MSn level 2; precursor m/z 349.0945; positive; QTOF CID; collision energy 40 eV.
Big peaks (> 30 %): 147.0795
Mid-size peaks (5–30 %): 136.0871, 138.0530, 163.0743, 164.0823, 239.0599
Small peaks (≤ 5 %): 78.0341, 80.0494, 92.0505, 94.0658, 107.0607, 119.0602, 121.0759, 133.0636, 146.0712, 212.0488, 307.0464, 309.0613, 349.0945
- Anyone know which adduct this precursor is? [M+H]+
- State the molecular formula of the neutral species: C13H15F3N4O2S
- Connectivity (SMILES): C=CCN(CC(F)(F)F)S(=O)(=O)c1cnc2c(c1)c(C)nn2C
